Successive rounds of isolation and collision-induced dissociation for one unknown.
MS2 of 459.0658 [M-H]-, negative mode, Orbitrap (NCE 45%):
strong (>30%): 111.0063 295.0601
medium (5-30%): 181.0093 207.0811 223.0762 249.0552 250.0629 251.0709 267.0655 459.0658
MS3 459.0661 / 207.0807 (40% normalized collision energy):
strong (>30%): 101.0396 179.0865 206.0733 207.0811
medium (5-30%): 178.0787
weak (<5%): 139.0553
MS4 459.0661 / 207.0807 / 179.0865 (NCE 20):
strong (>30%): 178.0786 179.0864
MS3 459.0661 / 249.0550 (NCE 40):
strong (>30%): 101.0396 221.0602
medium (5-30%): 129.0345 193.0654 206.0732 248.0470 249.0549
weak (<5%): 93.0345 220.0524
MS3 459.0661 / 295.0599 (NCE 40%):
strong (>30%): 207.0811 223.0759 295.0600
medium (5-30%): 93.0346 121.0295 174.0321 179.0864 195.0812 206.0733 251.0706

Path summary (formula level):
C21H13F6O5-, minus C10H4F2O3 gives C11H9F4O2-
Write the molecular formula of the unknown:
C21H14F6O5
Compound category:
Coumarins and derivatives / Hydroxycoumarins
Resolved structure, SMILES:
c1(C(=O)OC(C)(C(F)(F)F)C(F)(F)F)ccc(Cc2c(O)c3ccccc3oc2=O)cc1
Any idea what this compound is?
Tecarfarin
